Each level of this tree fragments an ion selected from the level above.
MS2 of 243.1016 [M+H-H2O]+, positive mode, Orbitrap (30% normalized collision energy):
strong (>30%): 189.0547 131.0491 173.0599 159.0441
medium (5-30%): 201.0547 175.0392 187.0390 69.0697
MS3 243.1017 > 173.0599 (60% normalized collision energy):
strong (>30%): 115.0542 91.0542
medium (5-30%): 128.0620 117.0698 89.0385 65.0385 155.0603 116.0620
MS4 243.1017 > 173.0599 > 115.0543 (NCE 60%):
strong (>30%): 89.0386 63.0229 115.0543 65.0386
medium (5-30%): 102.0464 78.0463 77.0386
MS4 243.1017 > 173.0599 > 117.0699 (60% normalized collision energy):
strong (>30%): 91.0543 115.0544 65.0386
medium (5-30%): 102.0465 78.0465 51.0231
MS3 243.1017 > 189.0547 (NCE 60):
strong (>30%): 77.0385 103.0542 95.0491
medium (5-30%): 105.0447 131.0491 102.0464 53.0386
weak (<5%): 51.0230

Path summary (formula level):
C15H15O3+ -(C4H6O)-> C11H9O2+ -(C2H2O2)-> C9H7+
C15H15O3+ -(C4H6O)-> C11H9O2+ -(C2O2)-> C9H9+
C15H15O3+ -(C4H6)-> C11H9O3+
FORMULA	C15H16O4
SMILES	c12ccc(OC)c(CC(O)C(=C)C)c1oc(=O)cc2
NAME	Auraptenol
MAIN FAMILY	Rutaceae
